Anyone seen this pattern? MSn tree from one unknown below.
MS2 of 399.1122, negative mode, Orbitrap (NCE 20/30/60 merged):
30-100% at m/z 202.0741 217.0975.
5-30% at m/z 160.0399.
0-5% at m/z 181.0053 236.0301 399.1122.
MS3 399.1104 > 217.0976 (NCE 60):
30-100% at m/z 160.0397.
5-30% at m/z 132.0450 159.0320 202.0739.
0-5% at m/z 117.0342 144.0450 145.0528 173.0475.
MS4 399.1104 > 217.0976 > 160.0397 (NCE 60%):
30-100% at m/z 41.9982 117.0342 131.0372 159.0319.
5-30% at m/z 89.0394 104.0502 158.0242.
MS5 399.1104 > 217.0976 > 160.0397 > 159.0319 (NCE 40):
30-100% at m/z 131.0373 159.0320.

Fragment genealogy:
C21H20ClN2O4- -(C9H7ClO2)-> C12H13N2O2- -(C3H7N)-> C9H6NO2- -(H)-> C9H5NO2-
Which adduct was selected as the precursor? [M-H]-. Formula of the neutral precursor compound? C21H21ClN2O4. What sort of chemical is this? Benzene and substituted derivatives. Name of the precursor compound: 1'-[2-(3-CHLORO-4-METHOXYPHENYL)ACETYL]-5-METHOXY-1,2-DIHYDROSPIRO[INDOLE-3,3'-PYRROLIDIN]-2-ONE. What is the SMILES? C1N(C(=O)Cc2ccc(OC)c(Cl)c2)CCC12C(=O)Nc1ccc(OC)cc12.
